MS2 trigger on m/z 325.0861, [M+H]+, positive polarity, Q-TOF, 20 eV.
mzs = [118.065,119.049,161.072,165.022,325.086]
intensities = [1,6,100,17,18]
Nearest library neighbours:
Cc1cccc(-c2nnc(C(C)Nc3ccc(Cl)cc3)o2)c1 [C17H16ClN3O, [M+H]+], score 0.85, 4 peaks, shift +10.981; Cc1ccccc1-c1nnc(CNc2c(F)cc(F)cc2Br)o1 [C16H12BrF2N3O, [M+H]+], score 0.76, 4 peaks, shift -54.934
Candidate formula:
C17H13ClN4O
Major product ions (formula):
165.022 C8H6ClN2+; 161.072 C9H9N2O+
Annotated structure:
Cc1ccccc1-c1nnc(CNc2ccc(Cl)c(C#N)c2)o1
